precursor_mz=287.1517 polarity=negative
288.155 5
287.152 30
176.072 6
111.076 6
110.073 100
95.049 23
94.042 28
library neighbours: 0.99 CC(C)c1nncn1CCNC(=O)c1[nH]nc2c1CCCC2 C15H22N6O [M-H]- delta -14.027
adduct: [M-H]-
neutral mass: 288.1586
formula: C15H20N4O2
precursor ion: C15H19N4O2-
fragments: 176.072 C10H10NO2-, 110.073 C5H8N3-, 95.049 C6H7O-, 94.042 C4H4N3-
groups: amide; phenol; benzene ring
smiles: Cc1cccc(C(=O)NCCn2cnnc2C(C)C)c1O
instrument: Bruker timsTOF Pro 2
collision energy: stepped 20/40/60 eV
ccs: 174.0
